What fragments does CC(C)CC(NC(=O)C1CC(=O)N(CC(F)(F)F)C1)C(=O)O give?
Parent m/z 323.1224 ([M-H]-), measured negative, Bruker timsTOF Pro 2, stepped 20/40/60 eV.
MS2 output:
>30%: 168.1029; 323.1225
5-30%: 130.0871; 140.1076; 180.1025
<5%: 154.1237; 194.0443
Collision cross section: 179.9
